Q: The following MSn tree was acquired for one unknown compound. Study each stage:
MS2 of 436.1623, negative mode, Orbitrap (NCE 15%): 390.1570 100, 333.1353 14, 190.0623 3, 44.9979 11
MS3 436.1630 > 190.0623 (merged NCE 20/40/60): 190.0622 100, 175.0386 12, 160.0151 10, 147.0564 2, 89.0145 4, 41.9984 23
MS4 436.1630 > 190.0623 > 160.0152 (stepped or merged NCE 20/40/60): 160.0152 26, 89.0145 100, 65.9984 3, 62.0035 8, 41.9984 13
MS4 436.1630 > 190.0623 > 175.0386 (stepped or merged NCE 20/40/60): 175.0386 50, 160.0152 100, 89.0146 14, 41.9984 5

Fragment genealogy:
C22H22N5O5- -(C13H14N2O3)-> C9H8N3O2- -(C2H6)-> C7H2N3O2-
C22H22N5O5- -(C13H14N2O3)-> C9H8N3O2- -(CH3)-> C8H5N3O2-
Adduct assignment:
[M+HCOO]-
Which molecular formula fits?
C21H21N5O3
Please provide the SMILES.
Cc1cc(C(=O)NCCc2c[nH]c3ccccc23)c2c(=O)n(C)c(=O)n(C)c2n1
Identified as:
N-[2-(1H-INDOL-3-YL)ETHYL]-1,3,7-TRIMETHYL-2,4-DIOXO-1H,2H,3H,4H-PYRIDO[2,3-D]PYRIMIDINE-5-CARBOXAMIDE
